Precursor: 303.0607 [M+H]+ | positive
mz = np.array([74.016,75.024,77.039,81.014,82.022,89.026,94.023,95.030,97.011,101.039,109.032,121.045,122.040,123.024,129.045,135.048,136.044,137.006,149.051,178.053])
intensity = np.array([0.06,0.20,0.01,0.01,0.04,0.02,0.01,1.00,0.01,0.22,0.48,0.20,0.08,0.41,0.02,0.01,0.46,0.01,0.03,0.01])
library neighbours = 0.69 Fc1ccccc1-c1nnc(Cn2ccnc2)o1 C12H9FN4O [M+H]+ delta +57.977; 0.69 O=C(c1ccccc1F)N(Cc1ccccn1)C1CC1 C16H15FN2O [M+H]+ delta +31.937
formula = C15H11FN2O2S
fragments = 95.030 C6H4F+
smiles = Oc1ccccc1SCc1nnc(-c2cccc(F)c2)o1
instrument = Bruker timsTOF Pro 2
collision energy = 60 eV
ccs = 167.2
